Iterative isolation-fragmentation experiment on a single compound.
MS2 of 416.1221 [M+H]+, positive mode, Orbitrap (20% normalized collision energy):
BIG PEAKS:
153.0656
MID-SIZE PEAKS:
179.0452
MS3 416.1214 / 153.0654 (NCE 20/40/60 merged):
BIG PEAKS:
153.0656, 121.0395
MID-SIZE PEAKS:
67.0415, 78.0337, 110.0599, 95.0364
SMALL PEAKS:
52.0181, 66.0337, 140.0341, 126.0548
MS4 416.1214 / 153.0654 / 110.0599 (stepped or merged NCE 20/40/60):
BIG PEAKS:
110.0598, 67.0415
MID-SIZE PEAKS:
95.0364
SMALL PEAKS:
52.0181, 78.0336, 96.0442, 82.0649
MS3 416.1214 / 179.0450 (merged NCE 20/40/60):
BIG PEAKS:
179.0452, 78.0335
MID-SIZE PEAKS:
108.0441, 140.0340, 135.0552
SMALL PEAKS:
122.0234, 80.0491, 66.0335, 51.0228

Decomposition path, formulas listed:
C21H17F3N3O3+, minus C14H8F3NO gives C7H9N2O2+, minus CHNO gives C6H8NO+
C21H17F3N3O3+, minus C13H10F3N gives C8H7N2O3+
Top-ranked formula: C21H16F3N3O3
SMILES: c1cccc(-c2ccc(NC(=O)NC(=O)c3cnccc3OC)cc2C(F)(F)F)c1
Best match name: S1P1 Agonist III
